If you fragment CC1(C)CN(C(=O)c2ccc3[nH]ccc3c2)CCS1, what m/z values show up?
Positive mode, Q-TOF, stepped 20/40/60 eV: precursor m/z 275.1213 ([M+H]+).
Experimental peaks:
275.122 2
144.045 100
116.050 63
89.038 13
